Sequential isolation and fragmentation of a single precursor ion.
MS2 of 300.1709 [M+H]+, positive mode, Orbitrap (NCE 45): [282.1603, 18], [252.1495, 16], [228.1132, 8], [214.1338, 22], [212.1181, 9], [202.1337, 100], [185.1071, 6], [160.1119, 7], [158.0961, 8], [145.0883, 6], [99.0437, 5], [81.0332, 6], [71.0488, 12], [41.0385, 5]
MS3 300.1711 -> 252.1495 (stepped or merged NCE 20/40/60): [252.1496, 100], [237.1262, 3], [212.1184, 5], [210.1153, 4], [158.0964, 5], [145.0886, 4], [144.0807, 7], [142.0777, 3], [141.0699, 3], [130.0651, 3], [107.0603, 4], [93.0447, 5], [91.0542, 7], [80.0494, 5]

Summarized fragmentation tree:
C17H22N3O2+ -(CH4O2)-> C16H18N3+
{"formula": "C17H21N3O2", "smiles": "Cc1cc(C)c(-c2cc(NC(=O)C3CCOC3)n[nH]2)cc1C"}
